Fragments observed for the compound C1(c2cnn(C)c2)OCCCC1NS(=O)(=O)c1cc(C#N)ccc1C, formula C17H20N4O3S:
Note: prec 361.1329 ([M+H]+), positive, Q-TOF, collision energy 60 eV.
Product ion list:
s, over 30%: 70.065 80.049 83.061 89.041 95.061 98.060 116.050
m, 5 to 30%: 137.071
CCS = 183.1
